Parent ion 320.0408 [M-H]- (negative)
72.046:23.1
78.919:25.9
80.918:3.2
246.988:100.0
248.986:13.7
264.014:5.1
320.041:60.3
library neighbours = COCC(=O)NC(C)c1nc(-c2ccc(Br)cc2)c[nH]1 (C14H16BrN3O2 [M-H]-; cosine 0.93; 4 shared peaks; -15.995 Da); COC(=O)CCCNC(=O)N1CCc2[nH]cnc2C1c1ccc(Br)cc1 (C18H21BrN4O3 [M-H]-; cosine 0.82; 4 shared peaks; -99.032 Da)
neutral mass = 321.0477
formula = C14H16BrN3O
smiles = CCC(=O)NC(C)c1nc(-c2ccc(Br)cc2)c[nH]1
instrument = Bruker timsTOF Pro 2
collision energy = 20/40/60 eV combined
ccs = 171.8
